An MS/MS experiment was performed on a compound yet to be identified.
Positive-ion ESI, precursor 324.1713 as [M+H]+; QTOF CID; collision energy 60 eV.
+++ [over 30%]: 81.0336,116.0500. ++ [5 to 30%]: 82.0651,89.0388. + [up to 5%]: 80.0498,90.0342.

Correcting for [M+H]+, the parent compound comes out at 324.1713 - 1.0073 = 323.1640 Da.
Taking C19H21N3O2 from the 28 candidates at 10 ppm (+2.0 ppm error, RDBE 11).
Interpretation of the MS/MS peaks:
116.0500 C8H6N+, loss of C11H16N2O2
89.0388 C7H5+, loss of C12H17N3O2
82.0651 C5H8N+, loss of C14H14N2O2
81.0336 C5H5O+, loss of C14H17N3O
The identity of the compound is N#Cc1ccc(CN2CCC(C(=O)NCc3ccco3)CC2)cc1, formula C19H21N3O2.
